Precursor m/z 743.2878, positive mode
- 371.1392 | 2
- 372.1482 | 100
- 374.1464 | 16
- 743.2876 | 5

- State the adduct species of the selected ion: [2M+H]+
- What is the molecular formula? C20H22ClN3O2
- Which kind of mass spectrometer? Bruker timsTOF Pro 2
- Which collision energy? 20 eV
- Collision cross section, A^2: 261.5
